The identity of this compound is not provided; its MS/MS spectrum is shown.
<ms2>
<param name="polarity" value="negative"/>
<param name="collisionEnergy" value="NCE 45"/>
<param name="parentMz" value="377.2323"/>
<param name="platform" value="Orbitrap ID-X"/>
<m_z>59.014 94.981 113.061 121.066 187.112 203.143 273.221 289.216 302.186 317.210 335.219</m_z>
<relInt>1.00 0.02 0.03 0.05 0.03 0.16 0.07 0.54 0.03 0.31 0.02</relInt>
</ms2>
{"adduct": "[M-H]-", "formula": "C22H34O5", "smiles": "CC(=O)OCC1=CC(=O)CC2C1(C)CCC(C)C2(C)CCC(C)CC(=O)O", "name": "5-[5-(acetyloxymethyl)-1,2,4a-trimethyl-7-oxo-3,4,8,8a-tetrahydro-2H-naphthalen-1-yl]-3-methylpentanoic acid"}
